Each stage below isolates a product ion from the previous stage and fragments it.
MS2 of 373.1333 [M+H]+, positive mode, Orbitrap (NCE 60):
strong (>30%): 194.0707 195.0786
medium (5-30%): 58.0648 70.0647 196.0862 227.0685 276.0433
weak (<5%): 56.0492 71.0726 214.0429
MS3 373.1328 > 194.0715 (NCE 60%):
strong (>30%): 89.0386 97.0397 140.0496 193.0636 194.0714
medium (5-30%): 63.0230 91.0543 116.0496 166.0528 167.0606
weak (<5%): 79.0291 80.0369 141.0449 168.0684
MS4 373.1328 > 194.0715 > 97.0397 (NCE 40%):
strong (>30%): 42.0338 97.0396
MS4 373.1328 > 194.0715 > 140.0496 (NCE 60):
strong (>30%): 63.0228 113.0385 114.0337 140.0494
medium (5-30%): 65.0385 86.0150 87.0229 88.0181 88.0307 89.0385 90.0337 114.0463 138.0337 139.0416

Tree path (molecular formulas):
C18H21N4O3S+ -(C6H13NO3S)-> C12H8N3+ -(C2H2N2)-> C10H6N+
Formula: C18H20N4O3S
Smiles: CC1CN(S(=O)(=O)c2cccc(-c3cn4cccnc4n3)c2)CC(C)O1
Name: 2-{3-[(2,6-dimethyl-4-morpholinyl)sulfonyl]phenyl}imidazo[1,2-a]pyrimidine
